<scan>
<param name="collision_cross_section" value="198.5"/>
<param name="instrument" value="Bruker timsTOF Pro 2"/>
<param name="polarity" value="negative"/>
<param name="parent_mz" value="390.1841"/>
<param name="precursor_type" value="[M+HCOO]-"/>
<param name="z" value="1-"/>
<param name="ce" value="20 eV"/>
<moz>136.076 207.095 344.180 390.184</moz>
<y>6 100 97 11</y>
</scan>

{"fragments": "344.180 C19H23FN3O2-; 207.095 C11H12FN2O-; 136.076 C8H10NO-", "neutral_losses": "CH2O2 (formic acid from the adduct) to 344.180", "formula": "C19H24FN3O2", "smiles": "CC1CC1N1CC(NC(=O)NC2(c3cccc(F)c3)CCC2)CC1=O"}
